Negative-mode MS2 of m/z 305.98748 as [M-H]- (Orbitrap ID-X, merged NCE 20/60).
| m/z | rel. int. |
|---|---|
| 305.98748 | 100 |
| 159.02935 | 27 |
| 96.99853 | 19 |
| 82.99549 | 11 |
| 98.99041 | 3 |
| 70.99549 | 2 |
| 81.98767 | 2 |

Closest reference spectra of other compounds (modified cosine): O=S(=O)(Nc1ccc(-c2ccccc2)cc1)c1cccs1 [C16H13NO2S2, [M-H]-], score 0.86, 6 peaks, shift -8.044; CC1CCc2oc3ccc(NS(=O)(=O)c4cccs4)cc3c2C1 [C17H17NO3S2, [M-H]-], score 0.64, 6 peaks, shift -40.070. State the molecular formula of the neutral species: C11H8F3NO2S2. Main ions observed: 159.02935 C7H4F3N-. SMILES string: O=S(=O)(Nc1cccc(C(F)(F)F)c1)c1cccs1.
